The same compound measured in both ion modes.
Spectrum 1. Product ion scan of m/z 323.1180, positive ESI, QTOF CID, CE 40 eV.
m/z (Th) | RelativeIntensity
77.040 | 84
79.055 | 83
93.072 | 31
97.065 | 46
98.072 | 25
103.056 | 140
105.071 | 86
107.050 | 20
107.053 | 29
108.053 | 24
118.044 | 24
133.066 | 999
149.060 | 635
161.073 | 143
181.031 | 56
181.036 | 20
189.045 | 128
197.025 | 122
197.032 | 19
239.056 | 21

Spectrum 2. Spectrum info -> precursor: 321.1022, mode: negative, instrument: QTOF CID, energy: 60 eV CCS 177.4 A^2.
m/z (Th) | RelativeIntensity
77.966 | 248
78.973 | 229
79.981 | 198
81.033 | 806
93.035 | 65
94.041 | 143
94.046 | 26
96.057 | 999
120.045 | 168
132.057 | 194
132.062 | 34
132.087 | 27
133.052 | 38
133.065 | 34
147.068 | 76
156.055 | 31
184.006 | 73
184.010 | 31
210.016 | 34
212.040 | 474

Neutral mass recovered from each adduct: 322.1107 from 323.1180 as [M+H]+; 322.1095 from 321.1022 as [M-H]-.
Top-ranked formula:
C14H18N4O3S
What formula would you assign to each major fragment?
from the [M+H]+ precursor, 197.025 C9H9O3S+; 133.066 C9H9O+; 105.071 C8H9+; 103.056 C8H7+; 77.040 C6H5+
What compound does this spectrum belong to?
2-methyl-N-[2-(1-methyl-1H-1,2,4-triazol-5-yl)ethyl]-2,3-dihydro-1-benzofuran-5-sulfonamide
Top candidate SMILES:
CC1Cc2cc(S(=O)(=O)NCCc3ncnn3C)ccc2O1
